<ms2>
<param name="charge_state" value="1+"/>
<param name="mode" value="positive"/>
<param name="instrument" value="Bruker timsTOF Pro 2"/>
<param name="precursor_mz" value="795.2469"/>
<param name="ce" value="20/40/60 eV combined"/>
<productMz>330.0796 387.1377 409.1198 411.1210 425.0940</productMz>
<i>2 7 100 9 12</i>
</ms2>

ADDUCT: [2M+Na]+
NEUTRAL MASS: 386.1300
FORMULA: C20H22N2O4S
SMILES: CCS(=O)(=O)c1ccccc1C(=O)Nc1cc(C(=O)NC2CC2)ccc1C
NAME: N-cyclopropyl-3-[2-(ethanesulfonyl)benzamido]-4-methylbenzamide
